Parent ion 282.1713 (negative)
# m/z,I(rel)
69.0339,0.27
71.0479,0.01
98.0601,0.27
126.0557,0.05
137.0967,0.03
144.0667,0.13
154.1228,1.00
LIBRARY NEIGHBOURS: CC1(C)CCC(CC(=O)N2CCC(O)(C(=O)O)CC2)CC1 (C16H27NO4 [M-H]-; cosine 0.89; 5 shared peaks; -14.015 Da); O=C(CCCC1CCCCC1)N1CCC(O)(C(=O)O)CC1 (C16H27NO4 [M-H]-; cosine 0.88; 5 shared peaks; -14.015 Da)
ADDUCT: [M-H]-
FORMULA: C15H25NO4
PRECURSOR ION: C15H24NO4-
FRAGMENTS: 154.1228 C9H16NO-, 98.0601 C5H8NO-, 69.0339 C4H5O-
SMILES: O=C(CC1CCCCCC1)N1CCC(O)(C(=O)O)CC1
INSTRUMENT: Bruker timsTOF Pro 2
COLLISION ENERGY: 60 eV
CCS: 177.2
